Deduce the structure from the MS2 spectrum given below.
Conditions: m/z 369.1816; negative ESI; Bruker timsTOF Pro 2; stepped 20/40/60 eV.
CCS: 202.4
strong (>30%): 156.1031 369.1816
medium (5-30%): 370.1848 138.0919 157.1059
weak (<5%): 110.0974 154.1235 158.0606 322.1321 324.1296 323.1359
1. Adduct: [M-H]-
2. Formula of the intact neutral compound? C21H26N2O4
3. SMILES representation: O=C(O)CCC1CCCCN1C(=O)CCCc1ncc(-c2ccccc2)o1
